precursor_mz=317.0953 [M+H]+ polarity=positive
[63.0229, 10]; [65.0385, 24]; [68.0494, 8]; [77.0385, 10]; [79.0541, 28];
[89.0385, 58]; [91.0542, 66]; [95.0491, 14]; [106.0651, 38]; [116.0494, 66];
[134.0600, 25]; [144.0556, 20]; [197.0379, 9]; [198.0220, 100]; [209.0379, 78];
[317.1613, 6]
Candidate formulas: C16H16N2O3S (-0.4 ppm), C8H20N4O5S2 (+1.6 ppm), C10H19Cl2FN4O2 (+3.5 ppm), C17H17O4P (+5.0 ppm); 34 CHNOPSFCl formulas within 5 ppm. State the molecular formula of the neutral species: C16H16N2O3S. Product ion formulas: 209.0379 C9H9N2O2S+, 198.0220 C8H8NO3S+, 134.0600 C8H8NO+, 116.0494 C8H6N+, 106.0651 C7H8N+, 91.0542 C7H7+, 89.0385 C7H5+, 79.0541 C6H7+. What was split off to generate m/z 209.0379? C7H8O. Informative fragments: 77.0385 = phenyl. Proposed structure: Cc1cccc(S(=O)(=O)N2CC3C4C=CC(O4)C3C2)c1C#N. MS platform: Orbitrap ID-X, MSn scans merged into one pseudo-MS2. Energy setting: stepped or merged NCE 20/30/40/60.
